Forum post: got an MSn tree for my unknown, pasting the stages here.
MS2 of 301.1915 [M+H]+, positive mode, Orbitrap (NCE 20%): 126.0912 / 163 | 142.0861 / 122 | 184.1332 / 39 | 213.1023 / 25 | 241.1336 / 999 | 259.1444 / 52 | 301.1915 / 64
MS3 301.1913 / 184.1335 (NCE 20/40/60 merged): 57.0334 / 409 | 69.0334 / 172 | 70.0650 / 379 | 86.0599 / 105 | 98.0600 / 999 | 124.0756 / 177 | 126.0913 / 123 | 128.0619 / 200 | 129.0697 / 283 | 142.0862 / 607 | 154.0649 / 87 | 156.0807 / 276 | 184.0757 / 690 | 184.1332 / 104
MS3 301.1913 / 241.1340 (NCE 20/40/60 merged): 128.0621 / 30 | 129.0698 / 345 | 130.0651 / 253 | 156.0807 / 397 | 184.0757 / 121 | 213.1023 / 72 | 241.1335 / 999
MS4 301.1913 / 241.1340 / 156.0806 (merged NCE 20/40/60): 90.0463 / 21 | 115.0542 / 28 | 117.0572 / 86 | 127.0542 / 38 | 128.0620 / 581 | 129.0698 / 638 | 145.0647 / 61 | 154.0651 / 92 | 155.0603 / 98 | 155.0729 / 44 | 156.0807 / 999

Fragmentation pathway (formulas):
C18H25N2O2+, minus C8H7N gives C10H18NO2+
C18H25N2O2+, minus C3H8O gives C15H17N2O+, minus C4H7NO gives C11H10N+
Proposed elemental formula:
C18H24N2O2
Any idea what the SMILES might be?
C(COC(C)C)CN1C(=O)CCC1c1c[nH]c2ccccc12
